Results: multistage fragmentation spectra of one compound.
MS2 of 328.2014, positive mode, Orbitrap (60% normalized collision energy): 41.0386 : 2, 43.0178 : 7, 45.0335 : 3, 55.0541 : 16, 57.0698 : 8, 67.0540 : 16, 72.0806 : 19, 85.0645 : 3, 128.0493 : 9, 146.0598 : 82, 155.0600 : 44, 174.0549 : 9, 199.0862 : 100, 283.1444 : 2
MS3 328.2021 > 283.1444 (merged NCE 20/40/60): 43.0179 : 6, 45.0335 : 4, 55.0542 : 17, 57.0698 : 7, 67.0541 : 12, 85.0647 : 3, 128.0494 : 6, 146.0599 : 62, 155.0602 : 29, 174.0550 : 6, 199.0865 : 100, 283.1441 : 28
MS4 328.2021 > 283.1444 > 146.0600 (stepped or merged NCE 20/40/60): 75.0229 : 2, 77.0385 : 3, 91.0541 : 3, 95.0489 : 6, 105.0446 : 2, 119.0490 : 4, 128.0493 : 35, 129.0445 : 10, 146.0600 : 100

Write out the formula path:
C19H26N3O2+ -(C2H7N)-> C17H19N2O2+
ADDUCT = [M+H]+
FORMULA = C19H25N3O2
SMILES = CN(C)CCN(C(=O)c1ccc2ccccc2n1)C1CCOCC1
